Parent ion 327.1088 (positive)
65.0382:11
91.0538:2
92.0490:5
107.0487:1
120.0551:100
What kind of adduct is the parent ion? [M+H]+
Possible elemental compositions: C16H14N4O4 (+0.1 ppm), C9H20ClN6O3P (-2.4 ppm), C12H21F2N2O2PS (-4.3 ppm), C9H16F6N4S (+4.7 ppm), C19H13F3N2 (-4.8 ppm); 35 CHNOPSFCl formulas within 5 ppm
Candidate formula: C16H14N4O4
Main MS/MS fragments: 120.0551 C6H6N3+
Characteristic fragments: 91.0538 = benzyl/tropylium
How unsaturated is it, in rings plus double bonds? 12
Best-matching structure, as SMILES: O=C(NC(C(=O)O)n1nnc2ccccc21)OCc1ccccc1
Instrument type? Orbitrap ID-X
CE: NCE 60%
